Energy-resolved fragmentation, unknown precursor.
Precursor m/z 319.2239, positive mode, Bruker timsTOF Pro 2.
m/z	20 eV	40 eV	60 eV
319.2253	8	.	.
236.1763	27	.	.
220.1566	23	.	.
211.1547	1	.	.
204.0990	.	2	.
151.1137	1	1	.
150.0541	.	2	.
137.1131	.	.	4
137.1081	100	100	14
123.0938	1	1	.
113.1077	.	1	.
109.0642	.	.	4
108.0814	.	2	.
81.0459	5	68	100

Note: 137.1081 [C8H13N2+] is the top peak at low CE, replaced by 81.0459 [C4H5N2+] once the energy is high.
Q: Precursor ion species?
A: [M+H]+
Q: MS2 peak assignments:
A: 236.1763 C13H22N3O+; 137.1081 C8H13N2+; 81.0459 C4H5N2+
Q: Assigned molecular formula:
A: C16H26N6O
Q: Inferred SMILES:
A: COC1CC(c2nncn2C)N(Cc2cnn(CC(C)C)c2)C1
Q: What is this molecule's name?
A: 3-[(2S,4R)-4-methoxy-1-{[1-(2-methylpropyl)-1H-pyrazol-4-yl]methyl}pyrrolidin-2-yl]-4-methyl-4H-1,2,4-triazole
